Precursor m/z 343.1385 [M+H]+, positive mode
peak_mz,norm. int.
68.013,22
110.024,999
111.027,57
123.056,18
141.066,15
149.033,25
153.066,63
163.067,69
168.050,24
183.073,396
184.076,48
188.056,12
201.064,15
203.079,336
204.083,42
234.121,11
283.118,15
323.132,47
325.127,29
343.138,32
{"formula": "C15H17F3N4O2", "precursor_ion": "C15H18F3N4O2+", "name": "N,5-dimethyl-N-{[2-(trifluoromethyl)-5H,6H,7H,8H-imidazo[1,2-a]pyridin-6-yl]methyl}-1,3-oxazole-4-carboxamide", "smiles": "Cc1ocnc1C(=O)N(C)CC1CCc2nc(C(F)(F)F)cn2C1", "instrument": "Bruker timsTOF Pro 2", "collision_energy": "40 eV", "ccs": "167.1"}
